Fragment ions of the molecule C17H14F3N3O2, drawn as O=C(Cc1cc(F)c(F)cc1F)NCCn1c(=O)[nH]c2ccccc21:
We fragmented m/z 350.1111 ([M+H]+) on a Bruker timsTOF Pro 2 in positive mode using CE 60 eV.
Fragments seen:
92.050; 8 | 119.061; 100 C7H7N2+ | 133.076; 16 C8H9N2+ | 145.026; 61 C7H4F3+ | 161.071; 40 C9H9N2O+ |
178.030; 11
Collision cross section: 178.5
